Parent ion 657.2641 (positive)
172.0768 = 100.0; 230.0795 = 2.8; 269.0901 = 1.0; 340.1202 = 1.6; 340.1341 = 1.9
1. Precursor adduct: [2M+Na]+
2. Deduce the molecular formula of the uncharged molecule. C16H19N3O4
3. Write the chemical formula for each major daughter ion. 172.0768 C11H10NO+
4. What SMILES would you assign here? CCNC(=O)NC(=O)COC(=O)c1ccc(N2CC=CC2)cc1
5. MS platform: Bruker timsTOF Pro 2
6. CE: 60 eV
7. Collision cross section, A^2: 254.4
